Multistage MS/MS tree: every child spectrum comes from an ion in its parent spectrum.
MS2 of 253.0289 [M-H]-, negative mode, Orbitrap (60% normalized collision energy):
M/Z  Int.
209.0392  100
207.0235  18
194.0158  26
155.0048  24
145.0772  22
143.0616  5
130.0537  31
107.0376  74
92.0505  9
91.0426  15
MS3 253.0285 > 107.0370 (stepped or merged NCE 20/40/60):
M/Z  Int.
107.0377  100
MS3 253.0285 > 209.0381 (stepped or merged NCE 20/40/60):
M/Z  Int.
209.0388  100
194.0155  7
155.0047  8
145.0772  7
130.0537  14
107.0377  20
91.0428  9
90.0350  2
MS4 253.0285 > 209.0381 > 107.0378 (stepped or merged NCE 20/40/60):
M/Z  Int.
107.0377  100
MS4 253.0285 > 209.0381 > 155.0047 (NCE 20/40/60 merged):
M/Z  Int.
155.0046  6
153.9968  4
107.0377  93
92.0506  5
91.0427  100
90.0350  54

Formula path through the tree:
C10H9N2O4S- -(CO2)-> C9H9N2O2S- -(C3H4N)-> C6H5NO2S-
1. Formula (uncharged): C10H10N2O4S
2. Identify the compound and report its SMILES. O=C(O)CCC1=NS(=O)(=O)c2ccccc2N1
